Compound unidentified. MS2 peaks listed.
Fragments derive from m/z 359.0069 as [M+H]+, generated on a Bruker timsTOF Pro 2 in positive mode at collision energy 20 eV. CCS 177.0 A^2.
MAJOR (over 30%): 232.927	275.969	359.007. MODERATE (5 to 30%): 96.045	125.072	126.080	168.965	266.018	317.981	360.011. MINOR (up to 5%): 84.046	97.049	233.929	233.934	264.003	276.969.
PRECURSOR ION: C13H16BrN2O3S+
FORMULA: C13H15BrN2O3S
RDBE: 7
SMILES: c1(Br)ccc(C)c(S(=O)(=O)N(C)Cc2cc(C)no2)c1
